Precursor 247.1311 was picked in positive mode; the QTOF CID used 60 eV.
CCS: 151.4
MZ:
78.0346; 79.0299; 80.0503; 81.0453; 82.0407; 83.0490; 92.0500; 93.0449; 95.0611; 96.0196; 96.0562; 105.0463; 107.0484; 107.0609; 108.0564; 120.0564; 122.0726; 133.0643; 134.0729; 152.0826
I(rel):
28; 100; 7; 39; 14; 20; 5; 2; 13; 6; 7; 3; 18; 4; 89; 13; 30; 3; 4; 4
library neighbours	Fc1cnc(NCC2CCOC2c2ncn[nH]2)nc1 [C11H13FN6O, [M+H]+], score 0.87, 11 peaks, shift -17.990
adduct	[M+H]+
candidate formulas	C8H15FN6O2 (-0.9 ppm), C11H14N6O (+3.7 ppm), C13H20F2S (-6.3 ppm), C15H18O3 (-7.2 ppm); 13 CHNOPSFCl formulas within 10 ppm
formula	C11H14N6O
smiles	c1cnc(NCC2CCOC2c2ncn[nH]2)cn1
